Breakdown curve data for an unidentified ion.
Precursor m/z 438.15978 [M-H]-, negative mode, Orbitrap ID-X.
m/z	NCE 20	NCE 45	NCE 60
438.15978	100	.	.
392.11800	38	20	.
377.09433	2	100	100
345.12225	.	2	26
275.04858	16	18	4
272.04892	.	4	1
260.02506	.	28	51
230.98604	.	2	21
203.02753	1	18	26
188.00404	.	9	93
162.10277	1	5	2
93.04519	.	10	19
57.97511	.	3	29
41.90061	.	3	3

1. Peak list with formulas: 392.11800 C20H18N5O2S-; 275.04858 C13H11N2O3S-; 203.02753 C10H7N2OS-; 93.04519 C5H5N2-; 57.97511 CNS-
2. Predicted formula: C22H25N5O3S
3. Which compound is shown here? ETHYL 5-METHOXY-3-{[4-(PYRIDIN-2-YL)PIPERAZINE-1-CARBOTHIOYL]AMINO}-1H-INDOLE-2-CARBOXYLATE
4. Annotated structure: CCOC(=O)c1[nH]c2ccc(OC)cc2c1NC(=S)N1CCN(c2ccccn2)CC1
